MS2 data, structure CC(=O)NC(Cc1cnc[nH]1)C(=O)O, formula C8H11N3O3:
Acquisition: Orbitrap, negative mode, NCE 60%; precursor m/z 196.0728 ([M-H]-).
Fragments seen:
[41.9981 0.22] = CNO-;[58.0294 0.30] = C2H4NO-;[67.0297 0.06] = C3H3N2-;[80.0376 0.64] = C4H4N2-;[81.0454 0.69] = C4H5N2-;[93.0454 0.28] = C5H5N2-;[98.0243 0.04] = C4H4NO2-;[110.0719 1.00] = C5H8N3-
